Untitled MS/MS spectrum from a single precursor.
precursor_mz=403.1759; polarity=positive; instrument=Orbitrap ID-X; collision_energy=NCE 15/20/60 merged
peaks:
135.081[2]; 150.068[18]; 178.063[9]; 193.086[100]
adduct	[M+H]+
neutral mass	402.1679
fragments	193.086 C11H13O3+; 178.063 C10H10O3+; 150.068 C9H10O2+
formula	C22H26O7
rdbe	10
class	Depsides and depsidones
smiles	COc1c(C)c(O)c(C)c(C)c1C(=O)Oc1c(C)c(C)c(C(=O)O)c(OC)c1C
name	4-(4-hydroxy-2-methoxy-3,5,6-trimethylbenzoyl)oxy-2-methoxy-3,5,6-trimethylbenzoic acid
